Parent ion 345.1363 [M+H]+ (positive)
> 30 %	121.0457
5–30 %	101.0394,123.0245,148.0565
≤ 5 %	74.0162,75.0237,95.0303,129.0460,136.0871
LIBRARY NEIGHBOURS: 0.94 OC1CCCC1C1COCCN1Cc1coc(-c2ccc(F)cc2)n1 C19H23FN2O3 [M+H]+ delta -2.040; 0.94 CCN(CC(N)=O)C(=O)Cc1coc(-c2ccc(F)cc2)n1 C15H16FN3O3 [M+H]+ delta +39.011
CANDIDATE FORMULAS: C17H17FN4O3 (+1.6 ppm), C12H20N6O4S (+6.8 ppm), C12H23F3N4S2 (-7.6 ppm), C14H18F6N2O (-9.6 ppm); 72 CHNOPSFCl formulas within 10 ppm
FORMULA: C17H17FN4O3
FRAGMENTS: 148.0565 C9H7FN+, 95.0303 C6H4F+
GROUPS: amide, benzene ring, aryl fluoride
SMILES: o1cc(Cc2nc(C(C)(C)NC(C)=O)no2)nc1-c1ccc(F)cc1
INSTRUMENT: Bruker timsTOF Pro 2
COLLISION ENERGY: 60 eV
CCS: 175.2
